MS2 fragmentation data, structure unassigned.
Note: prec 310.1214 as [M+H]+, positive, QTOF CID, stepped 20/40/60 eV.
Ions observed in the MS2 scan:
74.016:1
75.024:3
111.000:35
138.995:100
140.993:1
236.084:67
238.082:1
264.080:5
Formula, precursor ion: C16H21ClNO3+
Deduce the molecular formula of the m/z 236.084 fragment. C13H15ClNO+
Which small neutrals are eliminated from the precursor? C3H6O2 (C3H6O2 (methyl acetate or propionic acid)) to 236.084
Deduce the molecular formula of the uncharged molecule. C16H20ClNO3
Total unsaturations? 7
Molecular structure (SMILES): CCOC(=O)C1(NC(=O)c2ccccc2Cl)CCCCC1
